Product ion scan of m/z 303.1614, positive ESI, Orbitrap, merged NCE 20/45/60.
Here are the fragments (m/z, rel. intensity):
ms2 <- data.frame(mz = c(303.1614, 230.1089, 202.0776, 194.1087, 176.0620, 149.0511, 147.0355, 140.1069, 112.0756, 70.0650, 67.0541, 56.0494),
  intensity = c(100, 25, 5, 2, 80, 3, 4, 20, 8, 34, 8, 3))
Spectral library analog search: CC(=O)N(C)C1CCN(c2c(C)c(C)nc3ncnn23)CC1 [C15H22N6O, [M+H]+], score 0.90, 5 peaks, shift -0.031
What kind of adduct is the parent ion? [M+H]+
Which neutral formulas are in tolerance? C12H24F2O6 (+0.1 ppm), C16H19FN4O (-0.5 ppm), C8H21ClF2N8 (-1.5 ppm), C15H23FO5 (+3.9 ppm); 13 CHNOPSFCl formulas within 5 ppm
Formula: C16H19FN4O
Precursor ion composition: C16H20FN4O+
Detected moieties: amide; benzene ring; piperidine; pyrimidine; aryl fluoride
Compound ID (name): N-[1-(7-fluoroquinazolin-4-yl)piperidin-4-yl]-N-methylacetamide
Putative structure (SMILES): CC(=O)N(C)C1CCN(c2ncnc3cc(F)ccc23)CC1
